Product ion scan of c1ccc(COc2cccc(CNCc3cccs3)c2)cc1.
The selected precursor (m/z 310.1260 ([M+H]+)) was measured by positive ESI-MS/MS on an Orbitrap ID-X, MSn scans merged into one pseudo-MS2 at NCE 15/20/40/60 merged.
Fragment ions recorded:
BIG PEAKS (>30%): 97.0103 [C5H5S+]. MID-SIZE PEAKS (5-30%): 44.9793 53.0385 91.0540 [C7H7+] 310.1260 [C19H20NOS+]. SMALL PEAKS (<5%): 197.0959 [C14H13O+] 212.1069 [C14H14NO+] 293.0996 [C19H17OS+].
